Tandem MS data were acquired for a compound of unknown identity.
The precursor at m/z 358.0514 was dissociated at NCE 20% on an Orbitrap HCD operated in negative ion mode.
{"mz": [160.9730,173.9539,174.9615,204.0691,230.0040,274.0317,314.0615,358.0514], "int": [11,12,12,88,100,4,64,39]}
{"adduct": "[M-H]-", "formula": "C15H18ClNO5S", "smiles": "O=C(O)c1cc(Cl)cc(S(=O)(=O)N(CC2CCOC2)C2CC2)c1", "name": "3-chloro-5-{cyclopropyl[(oxolan-3-yl)methyl]sulfamoyl}benzoic acid"}
